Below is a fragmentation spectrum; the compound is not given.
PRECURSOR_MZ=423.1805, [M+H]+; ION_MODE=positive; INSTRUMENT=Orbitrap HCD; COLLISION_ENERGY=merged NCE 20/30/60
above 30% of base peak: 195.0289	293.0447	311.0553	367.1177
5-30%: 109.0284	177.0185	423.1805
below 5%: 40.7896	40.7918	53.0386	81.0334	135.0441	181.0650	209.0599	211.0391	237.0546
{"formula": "C25H26O6", "smiles": "CC(C)=CCc1c(O)c(CC=C(C)C)c2occ(-c3ccc(O)cc3O)c(=O)c2c1O", "name": "8-prenylluteone", "main_family": "Fabaceae"}
